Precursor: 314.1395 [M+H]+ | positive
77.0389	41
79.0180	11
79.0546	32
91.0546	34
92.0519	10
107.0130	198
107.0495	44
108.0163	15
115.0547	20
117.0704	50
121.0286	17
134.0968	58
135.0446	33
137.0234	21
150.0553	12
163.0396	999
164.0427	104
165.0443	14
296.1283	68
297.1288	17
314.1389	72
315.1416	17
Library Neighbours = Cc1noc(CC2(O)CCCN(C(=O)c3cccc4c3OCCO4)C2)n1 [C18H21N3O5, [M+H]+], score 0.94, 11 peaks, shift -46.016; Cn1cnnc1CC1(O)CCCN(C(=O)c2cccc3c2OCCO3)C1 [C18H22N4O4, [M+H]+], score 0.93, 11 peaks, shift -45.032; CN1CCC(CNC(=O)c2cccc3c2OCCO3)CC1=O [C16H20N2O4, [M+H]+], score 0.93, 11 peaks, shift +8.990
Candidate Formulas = C18H19NO4 (+2.6 ppm), C8H21Cl2N9 (+8.1 ppm), C12H24ClNO6 (+9.6 ppm); 35 CHNOPSFCl formulas within 10 ppm
Formula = C18H19NO4
Fragments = 296.1283 C18H18NO3+, 163.0396 C9H7O3+, 134.0968 C9H12N+, 117.0704 C9H9+, 107.0495 C7H7O+, 107.0130 C6H3O2+, 91.0546 C7H7+, 77.0389 C6H5+
Diagnostic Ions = 91.0546 = benzyl/tropylium; 77.0389 = phenyl
Smiles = O=C(NCC(O)Cc1ccccc1)c1cccc2c1OCCO2
Name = N-(2-hydroxy-3-phenylpropyl)-2,3-dihydro-1,4-benzodioxine-5-carboxamide
Instrument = Bruker timsTOF Pro 2
Collision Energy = 20/40/60 eV combined
Ccs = 174.1
